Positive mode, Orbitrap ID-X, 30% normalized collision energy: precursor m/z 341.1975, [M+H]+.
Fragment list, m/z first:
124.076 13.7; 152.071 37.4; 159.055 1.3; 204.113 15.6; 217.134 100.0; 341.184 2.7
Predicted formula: C19H24N4O2
Functional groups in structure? amide, pyridine, piperidine
Give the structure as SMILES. Cc1cnc(C(=O)N2CCCCC2c2nnc(C3CCC3)o2)c(C)c1
